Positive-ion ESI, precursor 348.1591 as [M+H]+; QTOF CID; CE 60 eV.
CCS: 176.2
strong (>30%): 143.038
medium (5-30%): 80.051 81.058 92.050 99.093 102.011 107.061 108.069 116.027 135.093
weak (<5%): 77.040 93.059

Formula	C17H22ClN5O
Groups	amide, tertiary amine, pyridine, piperazine, pyrazole, aryl chloride
Smiles	Cc1nn(CC(=O)N2CCN(Cc3ccccn3)CC2)c(C)c1Cl
